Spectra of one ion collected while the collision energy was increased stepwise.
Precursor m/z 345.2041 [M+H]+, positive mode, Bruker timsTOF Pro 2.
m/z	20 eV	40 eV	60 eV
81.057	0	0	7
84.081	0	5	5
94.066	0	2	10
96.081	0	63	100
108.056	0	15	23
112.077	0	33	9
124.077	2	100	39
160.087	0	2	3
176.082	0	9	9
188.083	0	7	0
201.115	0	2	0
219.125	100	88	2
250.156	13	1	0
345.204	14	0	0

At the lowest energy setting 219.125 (C11H15N4O+) is the base peak; at the highest, 96.081 (C6H10N+) is.
{"fragments": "250.156 C13H20N3O2+; 219.125 C11H15N4O+; 124.077 C7H10NO+; 112.077 C6H10NO+; 108.056 C5H6N3+; 96.081 C6H10N+", "formula": "C17H24N6O2", "smiles": "CC(C)(C)c1noc(CN2CCC(C(=O)Nc3ncccn3)CC2)n1"}
